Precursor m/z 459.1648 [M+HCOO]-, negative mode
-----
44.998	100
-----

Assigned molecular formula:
C22H21F3N4O
Which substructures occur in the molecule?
amide; benzene ring; pyridine; indole; pyrrolidine; trifluoromethyl
Which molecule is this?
1-methyl-3-{5-[5-(trifluoromethyl)pyridin-2-yl]-octahydropyrrolo[3,4-c]pyrrole-2-carbonyl}-1H-indole
Putative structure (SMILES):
Cn1cc(C(=O)N2CC3CN(c4ccc(C(F)(F)F)cn4)CC3C2)c2ccccc21
Instrument:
Orbitrap ID-X
Which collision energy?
stepped or merged NCE 15/20/60
